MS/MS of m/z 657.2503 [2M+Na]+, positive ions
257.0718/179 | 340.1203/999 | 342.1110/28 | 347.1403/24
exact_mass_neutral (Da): 317.1310. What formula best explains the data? C15H19N5OS. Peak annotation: 340.1203 C15H19N5NaOS+. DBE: 9. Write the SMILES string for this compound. CC(SCc1nnnn1C1CC1)C(=O)N(C)c1ccccc1. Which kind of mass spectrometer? Bruker timsTOF Pro 2. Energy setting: 40 eV. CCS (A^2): 256.1.
